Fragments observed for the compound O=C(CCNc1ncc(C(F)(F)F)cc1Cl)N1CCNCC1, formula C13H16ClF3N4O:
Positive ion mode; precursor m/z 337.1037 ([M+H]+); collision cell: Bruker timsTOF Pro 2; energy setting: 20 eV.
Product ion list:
S over 30%: 251.020 [C9H7ClF3N2O+]
M 5 to 30%: 87.092 [C4H11N2+] 141.103 [C7H13N2O+] 209.010 [C7H5ClF3N2+] 337.105 [C13H17ClF3N4O+]
